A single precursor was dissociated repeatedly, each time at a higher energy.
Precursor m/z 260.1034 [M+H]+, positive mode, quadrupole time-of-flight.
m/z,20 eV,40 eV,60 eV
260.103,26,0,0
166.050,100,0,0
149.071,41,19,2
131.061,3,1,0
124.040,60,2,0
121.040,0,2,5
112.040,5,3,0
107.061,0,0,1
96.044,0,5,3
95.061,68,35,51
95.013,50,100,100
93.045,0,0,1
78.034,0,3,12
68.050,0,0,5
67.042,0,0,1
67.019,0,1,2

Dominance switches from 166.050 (C8H8NO3+) to 95.013 (C5H3O2+) across the collision energy range.
Note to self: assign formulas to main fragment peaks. 166.050 C8H8NO3+, 149.071 C8H9N2O+, 124.040 C6H6NO2+, 95.061 C5H7N2+, 95.013 C5H3O2+, 78.034 C5H4N+
Suggest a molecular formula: C13H13N3O3
Common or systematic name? 3-[(furan-3-yl)formamido]-N-(pyridin-3-yl)propanamide
Enter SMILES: O=C(CCNC(=O)c1ccoc1)Nc1cccnc1
